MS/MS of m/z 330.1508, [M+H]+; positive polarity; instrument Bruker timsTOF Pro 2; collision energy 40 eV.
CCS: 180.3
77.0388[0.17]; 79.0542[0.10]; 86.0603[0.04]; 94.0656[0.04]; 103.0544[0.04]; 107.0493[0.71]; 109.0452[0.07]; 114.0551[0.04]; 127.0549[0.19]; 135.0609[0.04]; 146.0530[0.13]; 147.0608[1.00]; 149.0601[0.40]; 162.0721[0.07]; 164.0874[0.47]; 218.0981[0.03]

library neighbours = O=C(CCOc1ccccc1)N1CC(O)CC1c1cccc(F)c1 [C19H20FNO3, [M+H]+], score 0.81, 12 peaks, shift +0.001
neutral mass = 329.1427
formula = C19H20FNO3
fragments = 164.0874 C10H11FN+, 149.0601 C9H9O2+, 147.0608 C10H8F+, 107.0493 C7H7O+, 77.0388 C6H5+
name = 1-[2-(4-fluorophenyl)-4-hydroxypyrrolidin-1-yl]-3-phenoxypropan-1-one
smiles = O=C(CCOc1ccccc1)N1CC(O)CC1c1ccc(F)cc1
